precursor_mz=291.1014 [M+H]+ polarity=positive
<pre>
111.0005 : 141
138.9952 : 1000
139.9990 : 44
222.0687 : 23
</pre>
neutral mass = 290.0934
formula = C14H15ClN4O
fragments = 138.9952 C7H4ClO+; 111.0005 C6H4Cl+
smiles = O=C(c1ccccc1Cl)N1CCCC(n2ccnn2)C1
name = 1-(2-chlorobenzoyl)-3-(1H-1,2,3-triazol-1-yl)piperidine
instrument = Bruker timsTOF Pro 2
collision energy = 40 eV
ccs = 162.8
